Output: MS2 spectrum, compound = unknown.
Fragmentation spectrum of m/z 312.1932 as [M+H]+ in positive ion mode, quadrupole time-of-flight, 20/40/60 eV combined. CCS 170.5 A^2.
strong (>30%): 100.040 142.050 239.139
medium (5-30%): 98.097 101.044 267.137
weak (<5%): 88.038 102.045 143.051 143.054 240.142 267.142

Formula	C15H25N3O4
Smiles	C1CCCC(NC(=O)CCN2CCOC2=O)(C(=O)NCC)C1
